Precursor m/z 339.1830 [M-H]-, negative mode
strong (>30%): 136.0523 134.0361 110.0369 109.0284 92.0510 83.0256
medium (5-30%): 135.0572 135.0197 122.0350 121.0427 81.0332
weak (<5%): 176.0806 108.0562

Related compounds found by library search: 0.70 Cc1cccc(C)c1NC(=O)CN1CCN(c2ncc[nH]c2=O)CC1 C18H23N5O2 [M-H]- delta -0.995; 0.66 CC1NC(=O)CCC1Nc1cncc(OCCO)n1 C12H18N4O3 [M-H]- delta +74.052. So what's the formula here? C19H24N4O2. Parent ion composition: C19H23N4O2-. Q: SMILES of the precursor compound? CC(C)Oc1nccnc1N1CCC(C(=O)Nc2ccccc2)CC1. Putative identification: N-phenyl-1-[3-(propan-2-yloxy)pyrazin-2-yl]piperidine-4-carboxamide. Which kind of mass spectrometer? Bruker timsTOF Pro 2. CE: 60 eV. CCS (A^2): 193.8.
